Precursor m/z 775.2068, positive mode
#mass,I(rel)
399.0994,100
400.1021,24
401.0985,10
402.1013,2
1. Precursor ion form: [2M+Na]+
2. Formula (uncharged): C18H20N2O5S
3. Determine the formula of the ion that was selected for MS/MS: C36H40N4NaO10S2+
4. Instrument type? Bruker timsTOF Pro 2
5. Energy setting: 20 eV
6. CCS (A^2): 262.6
